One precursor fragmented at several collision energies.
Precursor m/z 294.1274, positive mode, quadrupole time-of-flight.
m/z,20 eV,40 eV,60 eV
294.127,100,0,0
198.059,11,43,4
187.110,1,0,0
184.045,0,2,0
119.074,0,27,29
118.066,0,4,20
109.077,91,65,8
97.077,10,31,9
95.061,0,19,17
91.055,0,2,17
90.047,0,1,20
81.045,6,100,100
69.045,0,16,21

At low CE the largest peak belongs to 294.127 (C14H20N3O2S+); by high CE, 81.045 (C4H5N2+) is largest.
Question: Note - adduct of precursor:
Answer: [M+H]+
Question: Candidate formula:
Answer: C14H19N3O2S
Question: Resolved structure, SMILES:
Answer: CCn1nccc1CNc1ccc(C)c(S(C)(=O)=O)c1
Question: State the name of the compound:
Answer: N-[(1-ethyl-1H-pyrazol-5-yl)methyl]-3-methanesulfonyl-4-methylaniline
